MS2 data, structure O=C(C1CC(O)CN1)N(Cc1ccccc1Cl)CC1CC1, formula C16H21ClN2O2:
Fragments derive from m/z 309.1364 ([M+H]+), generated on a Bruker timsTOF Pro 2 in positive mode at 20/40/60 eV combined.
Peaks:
peak(68.0509, 6) "C4H6N+";
peak(86.0612, 59) "C4H8NO+";
peak(125.0162, 46) "C7H6Cl+";
peak(140.1076, 4) "C8H14NO+";
peak(142.0424, 6) "C7H9ClN+";
peak(154.0425, 2) "C8H9ClN+";
peak(196.0892, 100) "C11H15ClN+";
peak(309.1373, 27) "C16H22ClN2O2+"
